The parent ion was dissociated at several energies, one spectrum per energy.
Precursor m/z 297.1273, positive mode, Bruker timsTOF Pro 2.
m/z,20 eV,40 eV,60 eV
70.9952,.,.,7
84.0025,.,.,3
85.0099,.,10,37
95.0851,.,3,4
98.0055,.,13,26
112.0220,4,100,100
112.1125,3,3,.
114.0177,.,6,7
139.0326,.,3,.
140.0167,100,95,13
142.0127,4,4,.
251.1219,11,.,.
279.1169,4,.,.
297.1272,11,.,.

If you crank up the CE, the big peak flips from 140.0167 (C6H6NOS+) to 112.0220 (C5H6NS+).
What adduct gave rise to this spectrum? [M+H]+. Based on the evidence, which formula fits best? C14H20N2O3S. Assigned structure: s1cnc(CCC(=O)NC2(C(=O)O)CCC(C)CC2)c1. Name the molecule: 4-methyl-1-[3-(1,3-thiazol-4-yl)propanamido]cyclohexane-1-carboxylic acid.
